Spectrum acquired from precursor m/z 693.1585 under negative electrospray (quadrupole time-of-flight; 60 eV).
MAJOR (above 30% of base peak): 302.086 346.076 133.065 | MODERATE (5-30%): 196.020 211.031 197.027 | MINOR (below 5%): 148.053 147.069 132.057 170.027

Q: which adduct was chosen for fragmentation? [2M-H]-
Chemical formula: C17H17NO5S
SMILES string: O=C(O)c1cccc(CNS(=O)(=O)c2ccc3c(c2)CCCO3)c1
